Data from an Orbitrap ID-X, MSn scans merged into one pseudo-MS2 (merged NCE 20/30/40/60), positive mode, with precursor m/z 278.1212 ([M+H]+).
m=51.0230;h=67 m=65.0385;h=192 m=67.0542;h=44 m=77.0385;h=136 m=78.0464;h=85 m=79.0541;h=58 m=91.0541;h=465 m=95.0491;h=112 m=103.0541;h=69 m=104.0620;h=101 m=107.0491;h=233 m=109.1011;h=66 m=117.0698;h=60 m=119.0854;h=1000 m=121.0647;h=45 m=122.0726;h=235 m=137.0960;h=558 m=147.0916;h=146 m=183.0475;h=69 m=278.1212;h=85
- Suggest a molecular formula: C15H19NO2S
- Peak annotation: 119.0854 C9H11+, 77.0385 C6H5+, 65.0385 C5H5+
- Which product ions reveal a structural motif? 77.0385 = phenyl
- Suggested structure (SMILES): Cc1cc(C)c(S(=O)(=O)n2cc(C)cc2C)c(C)c1
